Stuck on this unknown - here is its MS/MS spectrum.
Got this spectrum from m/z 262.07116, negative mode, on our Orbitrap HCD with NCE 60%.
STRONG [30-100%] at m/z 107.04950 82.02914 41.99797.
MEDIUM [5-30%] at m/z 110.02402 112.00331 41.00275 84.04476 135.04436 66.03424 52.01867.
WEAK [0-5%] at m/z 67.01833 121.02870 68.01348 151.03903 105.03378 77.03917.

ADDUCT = [M-H]-
NEUTRAL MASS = 263.0794
PRECURSOR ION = C13H12NO5-
FORMULA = C13H13NO5
SMILES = OC(=O)C1CCC(=O)N1C(=O)OCc1ccccc1
